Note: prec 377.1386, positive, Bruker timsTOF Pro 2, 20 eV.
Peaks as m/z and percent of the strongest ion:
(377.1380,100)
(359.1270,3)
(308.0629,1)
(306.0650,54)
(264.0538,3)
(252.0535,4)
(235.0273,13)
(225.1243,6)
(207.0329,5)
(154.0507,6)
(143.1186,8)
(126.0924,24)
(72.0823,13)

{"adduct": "[M+H]+", "neutral_mass": "376.1302", "candidate_formulas": "C18H21ClN4O3 (+2.9 ppm), C9H26ClN8O2PS (-3.3 ppm), C15H25ClN4O3S (-6.0 ppm), C12H19F2N8O2P (-6.2 ppm), C16H25O8P (+7.0 ppm); 124 CHNOPSFCl formulas within 10 ppm", "formula": "C18H21ClN4O3", "neutral_losses": "C4H9N (pyrrolidine) to 306.0650", "groups": "amide; benzene ring; pyrrolidine; aryl chloride", "name": "3-[3-(4-chlorophenyl)-1,2,4-oxadiazol-5-yl]-N-[3-oxo-3-(pyrrolidin-1-yl)propyl]propanamide", "smiles": "O=C(CCc1nc(-c2ccc(Cl)cc2)no1)NCCC(=O)N1CCCC1"}
